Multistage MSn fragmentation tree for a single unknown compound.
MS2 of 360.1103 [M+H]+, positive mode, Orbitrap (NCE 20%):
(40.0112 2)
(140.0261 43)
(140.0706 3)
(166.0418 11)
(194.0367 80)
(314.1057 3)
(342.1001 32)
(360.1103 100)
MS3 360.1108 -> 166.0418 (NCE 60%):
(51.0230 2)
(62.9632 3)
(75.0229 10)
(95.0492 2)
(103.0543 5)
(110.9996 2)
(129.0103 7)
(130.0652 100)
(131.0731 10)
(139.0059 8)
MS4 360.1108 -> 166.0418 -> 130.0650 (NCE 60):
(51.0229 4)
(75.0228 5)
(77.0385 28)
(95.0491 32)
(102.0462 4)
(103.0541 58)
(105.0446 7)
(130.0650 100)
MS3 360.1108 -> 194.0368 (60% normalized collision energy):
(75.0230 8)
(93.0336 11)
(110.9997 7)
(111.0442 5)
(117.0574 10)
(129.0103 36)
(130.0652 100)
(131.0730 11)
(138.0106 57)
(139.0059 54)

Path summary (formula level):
C18H19ClN3O3+ -(C9H10N2O3)-> C9H9ClN+ -(ClH)-> C9H8N+
C18H19ClN3O3+ -(C8H10N2O2)-> C10H9ClNO+
Predicted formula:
C18H18ClN3O3
Any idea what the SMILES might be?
O=C(NC1CCN(c2ccccc2Cl)C1=O)c1onc2c1CCCC2
